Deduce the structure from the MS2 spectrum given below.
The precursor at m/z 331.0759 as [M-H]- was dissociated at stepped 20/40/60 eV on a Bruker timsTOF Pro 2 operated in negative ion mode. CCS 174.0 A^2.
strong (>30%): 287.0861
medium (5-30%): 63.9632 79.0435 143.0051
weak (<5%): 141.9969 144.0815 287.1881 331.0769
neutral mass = 332.0831
precursor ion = C16H15N2O4S-
fragments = 287.0861 C15H15N2O2S-; 143.0051 C5H5NO2S-; 141.9969 C5H4NO2S-; 79.0435 C5H5N-; 63.9632 O2S-
neutral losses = CO2 (carbon dioxide) to 287.0861
formula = C16H16N2O4S
rdbe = 10
groups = carboxylic acid, aniline nitrogen, sulfonamide, benzene ring
smiles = Cn1cc(S(=O)(=O)N2CC3(CC3)c3ccccc32)cc1C(=O)O
name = 4-({1',2'-dihydrospiro[cyclopropane-1,3'-indol]-1'-yl}sulfonyl)-1-methyl-1H-pyrrole-2-carboxylic acid
